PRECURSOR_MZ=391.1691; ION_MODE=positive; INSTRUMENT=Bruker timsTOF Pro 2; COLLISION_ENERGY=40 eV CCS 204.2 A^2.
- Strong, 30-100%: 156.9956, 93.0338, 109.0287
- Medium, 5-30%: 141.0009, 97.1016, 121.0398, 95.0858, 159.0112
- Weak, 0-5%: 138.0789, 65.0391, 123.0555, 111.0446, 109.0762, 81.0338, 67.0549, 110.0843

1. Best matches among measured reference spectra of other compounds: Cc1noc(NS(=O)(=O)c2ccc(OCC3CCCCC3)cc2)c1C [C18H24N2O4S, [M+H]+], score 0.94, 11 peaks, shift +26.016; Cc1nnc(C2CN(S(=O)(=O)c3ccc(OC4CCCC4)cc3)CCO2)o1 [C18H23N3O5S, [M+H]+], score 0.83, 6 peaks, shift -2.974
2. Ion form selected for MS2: [M+H]+
3. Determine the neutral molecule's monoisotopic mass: 390.1613
4. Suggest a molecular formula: C20H26N2O4S
5. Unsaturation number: 9
6. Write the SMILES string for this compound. Cc1noc(C2CC2)c1NS(=O)(=O)c1ccc(OCC2CCCCC2)cc1
